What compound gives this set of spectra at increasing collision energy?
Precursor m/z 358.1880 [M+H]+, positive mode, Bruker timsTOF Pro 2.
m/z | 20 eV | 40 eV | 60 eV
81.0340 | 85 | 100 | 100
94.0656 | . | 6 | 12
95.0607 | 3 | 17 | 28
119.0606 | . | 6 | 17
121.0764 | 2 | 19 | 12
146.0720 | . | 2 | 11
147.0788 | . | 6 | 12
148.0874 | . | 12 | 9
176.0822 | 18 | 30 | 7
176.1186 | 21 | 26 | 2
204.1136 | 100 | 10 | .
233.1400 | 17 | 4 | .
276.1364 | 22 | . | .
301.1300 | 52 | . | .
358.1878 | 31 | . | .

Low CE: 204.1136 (C11H14N3O+) most intense. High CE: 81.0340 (C5H5O+) most intense.
1. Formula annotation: C18H23N5O3
2. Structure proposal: Cn1nccc1C1C(NCC(=O)NCc2ccco2)CC(=O)N1C1CC1
